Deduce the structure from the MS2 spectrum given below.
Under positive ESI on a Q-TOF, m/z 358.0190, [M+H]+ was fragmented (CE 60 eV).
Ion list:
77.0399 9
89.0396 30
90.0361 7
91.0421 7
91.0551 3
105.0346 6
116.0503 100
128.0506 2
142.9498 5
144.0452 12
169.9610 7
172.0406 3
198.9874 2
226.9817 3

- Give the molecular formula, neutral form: C16H12BrN3O2
- Structure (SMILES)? Cc1cnc(NC(=O)c2coc(-c3ccccc3)n2)c(Br)c1
